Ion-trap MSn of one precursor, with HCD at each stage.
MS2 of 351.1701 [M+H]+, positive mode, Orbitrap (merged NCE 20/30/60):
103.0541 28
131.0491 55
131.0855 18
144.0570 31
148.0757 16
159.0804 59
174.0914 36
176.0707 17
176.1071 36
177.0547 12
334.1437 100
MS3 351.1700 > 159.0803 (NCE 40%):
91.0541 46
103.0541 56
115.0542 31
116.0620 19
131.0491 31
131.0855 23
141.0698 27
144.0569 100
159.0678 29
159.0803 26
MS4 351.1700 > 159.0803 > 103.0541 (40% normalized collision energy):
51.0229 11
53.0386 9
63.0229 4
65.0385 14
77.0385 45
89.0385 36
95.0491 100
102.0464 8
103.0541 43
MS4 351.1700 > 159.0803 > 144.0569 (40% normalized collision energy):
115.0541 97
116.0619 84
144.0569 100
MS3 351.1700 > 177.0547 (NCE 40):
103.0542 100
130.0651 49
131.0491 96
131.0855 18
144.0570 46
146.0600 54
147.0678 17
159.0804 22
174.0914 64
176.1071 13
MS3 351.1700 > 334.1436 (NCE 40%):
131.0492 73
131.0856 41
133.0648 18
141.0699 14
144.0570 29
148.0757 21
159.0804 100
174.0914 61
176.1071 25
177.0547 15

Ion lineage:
C21H23N2O3+ -(C10H12N2O2)-> C11H11O+ -(C3H4O)-> C8H7+
C21H23N2O3+ -(C10H12N2O2)-> C11H11O+ -(CH3)-> C10H8O+
C21H23N2O3+ -(H3N)-> C21H20NO3+
1. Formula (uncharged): C21H22N2O3
2. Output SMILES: NC(=O)c1ccccc1CCC(=O)N1Cc2ccc(O)cc2C2(CC2)C1
